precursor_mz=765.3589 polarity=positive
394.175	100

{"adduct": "[2M+Na]+", "formula": "C20H25N3O4", "fragments": "394.175 C20H25N3NaO4+", "instrument": "Bruker timsTOF Pro 2", "collision_energy": "40 eV", "ccs": "267.3"}
